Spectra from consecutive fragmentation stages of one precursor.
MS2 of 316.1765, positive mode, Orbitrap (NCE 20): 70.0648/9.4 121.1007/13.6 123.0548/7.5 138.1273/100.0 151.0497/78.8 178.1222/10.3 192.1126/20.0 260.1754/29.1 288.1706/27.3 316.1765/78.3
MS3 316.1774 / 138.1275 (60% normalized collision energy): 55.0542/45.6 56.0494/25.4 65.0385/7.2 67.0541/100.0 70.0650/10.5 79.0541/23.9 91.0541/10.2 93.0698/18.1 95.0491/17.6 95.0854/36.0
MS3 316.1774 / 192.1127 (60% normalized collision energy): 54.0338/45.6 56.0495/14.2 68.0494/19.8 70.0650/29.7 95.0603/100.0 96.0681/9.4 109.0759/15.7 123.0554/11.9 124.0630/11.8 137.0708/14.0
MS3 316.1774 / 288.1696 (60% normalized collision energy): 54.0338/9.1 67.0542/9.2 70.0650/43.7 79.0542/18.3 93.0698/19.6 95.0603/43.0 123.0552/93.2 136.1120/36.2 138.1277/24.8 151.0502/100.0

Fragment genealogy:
C16H22N5O2+, minus C7H6N4O2 gives C9H16N+
C16H22N5O2+, minus N2 gives C16H22N3O2+
ADDUCT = [M+H]+
FORMULA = C16H21N5O2
SMILES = Cc1cn2nnc(C(=O)N3CCCC3C3CCCC3)c2c(=O)[nH]1
